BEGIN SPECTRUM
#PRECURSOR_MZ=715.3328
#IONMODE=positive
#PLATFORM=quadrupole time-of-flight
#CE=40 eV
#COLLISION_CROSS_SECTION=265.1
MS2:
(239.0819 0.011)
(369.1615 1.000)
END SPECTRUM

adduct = [2M+Na]+
formula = C19H26N2O2S
smiles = O=C(CSC1CCCc2ccccc21)NCCCN1CCCC1=O
